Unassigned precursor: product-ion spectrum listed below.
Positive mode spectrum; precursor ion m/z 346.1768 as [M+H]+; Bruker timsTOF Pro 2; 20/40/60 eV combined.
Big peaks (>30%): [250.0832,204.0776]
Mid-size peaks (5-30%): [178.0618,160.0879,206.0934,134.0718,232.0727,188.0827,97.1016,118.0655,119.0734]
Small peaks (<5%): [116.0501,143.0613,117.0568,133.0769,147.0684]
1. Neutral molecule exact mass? 345.1689
2. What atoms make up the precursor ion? C18H24N3O4+
3. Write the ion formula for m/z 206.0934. C10H12N3O2+
4. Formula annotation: C18H23N3O4
5. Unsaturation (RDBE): 9
6. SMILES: CC1CCCC(OC(C)C(=O)Nc2cccc(-c3noc(=O)[nH]3)c2)C1
